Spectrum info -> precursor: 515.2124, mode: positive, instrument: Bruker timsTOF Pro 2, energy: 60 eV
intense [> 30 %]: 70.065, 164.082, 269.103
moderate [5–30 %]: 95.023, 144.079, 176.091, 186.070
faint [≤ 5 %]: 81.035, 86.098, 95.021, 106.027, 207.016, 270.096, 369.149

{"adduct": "[2M+Na]+", "formula": "C12H14N4O2", "fragments": "164.082 C8H10N3O+, 95.023 C4H3N2O+, 70.065 C4H8N+", "rdbe": "8", "smiles": "Cc1cc(C2CCCN2C(=O)c2cc[nH]n2)no1"}
